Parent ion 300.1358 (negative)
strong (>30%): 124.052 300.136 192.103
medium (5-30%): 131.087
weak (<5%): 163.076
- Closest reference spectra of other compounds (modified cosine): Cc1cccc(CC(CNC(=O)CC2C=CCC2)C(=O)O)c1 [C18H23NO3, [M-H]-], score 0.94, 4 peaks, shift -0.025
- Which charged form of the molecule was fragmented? [M-H]-
- Formulas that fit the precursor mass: C8H21ClFN7O2 (+0.5 ppm), C16H19N3O3 (+1.4 ppm), C9H24N3O6P (+9.3 ppm); 31 CHNOPSFCl formulas within 10 ppm
- From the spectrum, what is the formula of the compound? C16H19N3O3
- Which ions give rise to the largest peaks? 192.103 C11H14NO2-, 131.087 C10H11-, 124.052 C5H6N3O-
- SMILES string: Cc1cccc(CC(CNC(=O)Cn2cccn2)C(=O)O)c1
- MS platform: Bruker timsTOF Pro 2
- Collision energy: stepped 20/40 eV
- CCS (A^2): 177.7
